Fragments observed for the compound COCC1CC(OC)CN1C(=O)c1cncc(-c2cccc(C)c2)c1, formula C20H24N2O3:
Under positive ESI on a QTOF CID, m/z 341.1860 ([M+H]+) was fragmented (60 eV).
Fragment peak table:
m/z (Th);Intensity
115.054;29
128.062;36
141.070;43
143.083;13
153.058;25
154.065;29
155.073;19
167.073;100
168.081;83
170.096;20
198.092;10
Ion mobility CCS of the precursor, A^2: 188.4
